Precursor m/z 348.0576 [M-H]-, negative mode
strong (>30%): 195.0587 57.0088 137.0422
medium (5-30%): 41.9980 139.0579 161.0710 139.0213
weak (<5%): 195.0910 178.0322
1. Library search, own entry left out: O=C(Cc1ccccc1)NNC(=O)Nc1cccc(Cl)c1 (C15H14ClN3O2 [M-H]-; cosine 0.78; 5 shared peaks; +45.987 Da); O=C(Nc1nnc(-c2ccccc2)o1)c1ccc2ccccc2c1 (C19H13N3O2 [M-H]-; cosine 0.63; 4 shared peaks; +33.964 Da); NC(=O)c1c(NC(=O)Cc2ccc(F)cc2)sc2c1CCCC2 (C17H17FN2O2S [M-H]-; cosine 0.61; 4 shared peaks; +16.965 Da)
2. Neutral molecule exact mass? 349.0652
3. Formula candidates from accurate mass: C16H16ClN3O2S (-0.9 ppm), C11H16ClF4N3OS (+2.9 ppm), C18H17Cl2NO2 (+3.6 ppm); 51 CHNOPSFCl formulas within 5 ppm
4. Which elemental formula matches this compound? C16H16ClN3O2S
5. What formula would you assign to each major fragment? 57.0088 CHN2O-, 41.9980 CNO-
6. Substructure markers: 41.9980 = cyanate
7. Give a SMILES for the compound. O=C(NNC(=O)c1csc2c1CCCC2)Nc1cccc(Cl)c1
8. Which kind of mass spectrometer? Orbitrap ID-X
9. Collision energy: NCE 60%
